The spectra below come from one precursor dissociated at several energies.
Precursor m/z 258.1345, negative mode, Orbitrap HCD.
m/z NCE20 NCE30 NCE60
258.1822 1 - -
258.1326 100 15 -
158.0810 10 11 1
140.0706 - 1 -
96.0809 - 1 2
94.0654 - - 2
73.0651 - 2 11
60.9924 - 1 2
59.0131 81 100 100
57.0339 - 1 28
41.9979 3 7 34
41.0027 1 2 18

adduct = [M-H]-
fragments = 41.9979 CNO-; 41.0027 C2HO-
formula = C12H21NO5
smiles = CC(C)(C)OC(=O)N1CCC(O)(CC(=O)O)CC1
